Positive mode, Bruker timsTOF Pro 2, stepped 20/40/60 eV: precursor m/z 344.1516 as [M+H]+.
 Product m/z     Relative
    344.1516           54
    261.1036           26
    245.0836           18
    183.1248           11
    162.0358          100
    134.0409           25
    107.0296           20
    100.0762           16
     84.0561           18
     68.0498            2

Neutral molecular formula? C17H18FN5O2. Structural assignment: c1(F)cccc2[nH]c(C(=O)N3CC(OC)CC3c3nncn3C)cc12. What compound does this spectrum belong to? 4-fluoro-2-[(2S,4R)-4-methoxy-2-(4-methyl-4H-1,2,4-triazol-3-yl)pyrrolidine-1-carbonyl]-1H-indole.
